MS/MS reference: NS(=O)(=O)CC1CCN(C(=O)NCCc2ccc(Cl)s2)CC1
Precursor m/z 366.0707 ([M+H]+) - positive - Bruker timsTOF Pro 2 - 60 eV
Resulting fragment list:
dominant [over 30%]:
79.055	81.071	82.066	98.097	109.011	110.019
intermediate [5 to 30%]:
77.039	144.988
